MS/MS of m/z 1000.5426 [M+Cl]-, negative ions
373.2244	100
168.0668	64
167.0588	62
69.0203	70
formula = C52H79N5O12
fragments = 69.0203 CHN4-
smiles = COC1CC2CCC(C)C(O)(O2)C(=O)C(=O)N2CCCCC2C(=O)OC(C(C)CC2CCC(n3ncnn3)C(OC)C2)CC(=O)C(C)C=C(C)C(O)C(OC)C(=O)C(C)CC(C)C=CC=CC=C1C
name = 42-(2-Tetrazolyl)rapamycin
instrument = Orbitrap ID-X
collision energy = NCE 30
